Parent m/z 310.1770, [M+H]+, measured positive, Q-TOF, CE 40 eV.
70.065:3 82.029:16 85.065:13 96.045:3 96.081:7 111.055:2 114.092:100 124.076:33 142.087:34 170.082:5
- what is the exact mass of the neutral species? 309.1689
- Which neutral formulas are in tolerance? C15H29ClFNS (+1.3 ppm), C15H23N3O4 (+2.8 ppm), C13H28FN3S2 (-3.7 ppm); 20 CHNOPSFCl formulas within 10 ppm
- Formula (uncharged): C15H23N3O4
- Name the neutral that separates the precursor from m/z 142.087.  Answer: C8H12N2O2
- Assigned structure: CCCc1ncc(CNC(=O)CN2CCCCC(O)C2=O)o1
